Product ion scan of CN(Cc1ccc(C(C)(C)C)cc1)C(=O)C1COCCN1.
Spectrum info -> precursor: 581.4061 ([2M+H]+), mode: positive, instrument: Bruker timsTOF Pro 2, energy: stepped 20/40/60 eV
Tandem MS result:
86.0604   13 = C4H8NO+
147.1174   71 = C11H15+
178.1599   14 = C12H20N+
291.2074   100 = C17H27N2O2+
CCS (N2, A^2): 243.8
